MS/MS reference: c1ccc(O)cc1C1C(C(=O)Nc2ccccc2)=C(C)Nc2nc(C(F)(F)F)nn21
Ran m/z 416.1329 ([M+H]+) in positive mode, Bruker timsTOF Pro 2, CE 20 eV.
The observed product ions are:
416.132	146	C20H17F3N5O2+
323.075	764	C14H10F3N4O2+
264.102	999	C17H14NO2+
249.079	37
198.092	40
171.044	54	C11H7O2+
CCS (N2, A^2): 197.6
